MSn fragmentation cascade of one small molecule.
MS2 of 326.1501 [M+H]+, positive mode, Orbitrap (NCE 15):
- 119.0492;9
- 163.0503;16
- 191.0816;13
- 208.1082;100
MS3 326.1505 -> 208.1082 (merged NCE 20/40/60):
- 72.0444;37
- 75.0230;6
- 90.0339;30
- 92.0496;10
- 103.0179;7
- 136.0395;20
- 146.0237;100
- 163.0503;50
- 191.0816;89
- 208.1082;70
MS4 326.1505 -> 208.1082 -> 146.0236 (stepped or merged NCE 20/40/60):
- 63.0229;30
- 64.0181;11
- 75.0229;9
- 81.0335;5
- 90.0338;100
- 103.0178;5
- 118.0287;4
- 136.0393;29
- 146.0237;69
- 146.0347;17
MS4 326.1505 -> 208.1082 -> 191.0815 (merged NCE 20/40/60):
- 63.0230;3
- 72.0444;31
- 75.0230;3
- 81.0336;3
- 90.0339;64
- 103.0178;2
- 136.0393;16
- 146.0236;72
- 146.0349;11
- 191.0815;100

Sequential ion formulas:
C18H20N3O3+ -(C8H6O)-> C10H14N3O2+ -(C2H10N2)-> C8H4NO2+
C18H20N3O3+ -(C8H6O)-> C10H14N3O2+ -(H3N)-> C10H11N2O2+
FORMULA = C18H19N3O3
SMILES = CN(C)C(=O)c1cccc(NC(=O)NC2COc3ccccc32)c1
